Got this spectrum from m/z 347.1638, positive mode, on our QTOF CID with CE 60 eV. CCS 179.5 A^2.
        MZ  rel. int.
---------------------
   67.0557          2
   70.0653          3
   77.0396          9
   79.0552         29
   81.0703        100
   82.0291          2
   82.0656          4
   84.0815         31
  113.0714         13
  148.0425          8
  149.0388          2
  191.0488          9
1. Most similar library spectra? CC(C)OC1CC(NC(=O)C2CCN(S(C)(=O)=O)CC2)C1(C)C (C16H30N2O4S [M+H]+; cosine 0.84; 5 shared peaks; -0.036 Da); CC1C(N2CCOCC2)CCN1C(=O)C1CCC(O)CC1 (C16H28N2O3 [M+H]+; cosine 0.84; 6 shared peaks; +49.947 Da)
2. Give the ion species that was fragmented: [M+H]+
3. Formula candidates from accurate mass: C15H23F5O3 (-0.6 ppm), C15H26N2O5S (+0.8 ppm), C14H28ClFO6 (+2.0 ppm), C21H19FN4 (-8.2 ppm), C11H22N8O3S (+8.6 ppm); 64 CHNOPSFCl formulas within 10 ppm
4. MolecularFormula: C15H26N2O5S
5. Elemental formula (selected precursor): C15H27N2O5S+
6. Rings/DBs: 4
7. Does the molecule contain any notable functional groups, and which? carboxylic acid; amide; sulfonamide; piperidine
8. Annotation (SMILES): CN(C1CCN(C(=O)C2CCCC(C(=O)O)C2)CC1)S(C)(=O)=O
